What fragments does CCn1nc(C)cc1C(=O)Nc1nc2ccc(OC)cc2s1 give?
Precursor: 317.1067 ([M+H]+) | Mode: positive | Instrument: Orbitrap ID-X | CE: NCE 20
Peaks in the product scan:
data <- data.frame(MZ = c(111.0916, 137.0709, 207.0223, 299.0961, 317.1067),
  rel_int = c(15, 100, 52, 2, 65),
  annotation = c("C6H11N2+", "C7H9N2O+", "C9H7N2O2S+", "C15H15N4OS+", "C15H17N4O2S+"))
